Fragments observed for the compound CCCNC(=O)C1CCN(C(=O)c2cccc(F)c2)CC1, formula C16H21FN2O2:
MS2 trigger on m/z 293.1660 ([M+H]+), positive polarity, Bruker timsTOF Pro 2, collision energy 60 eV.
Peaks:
质荷比;相对强度 (%);归属
74.0154;6;C6H2+
75.0231;15;C6H3+
95.0295;100;C6H4F+
123.0244;32;C7H4FO+
CCS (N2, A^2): 169.7
